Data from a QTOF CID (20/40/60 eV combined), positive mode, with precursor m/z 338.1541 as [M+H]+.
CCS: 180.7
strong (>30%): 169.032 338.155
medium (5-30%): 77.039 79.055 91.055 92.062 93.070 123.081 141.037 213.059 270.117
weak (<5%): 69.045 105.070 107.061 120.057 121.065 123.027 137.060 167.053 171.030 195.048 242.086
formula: C16H23N3O3S
smiles: CCOc1cc(C)c(C)cc1S(=O)(=O)NCCCn1ccnc1
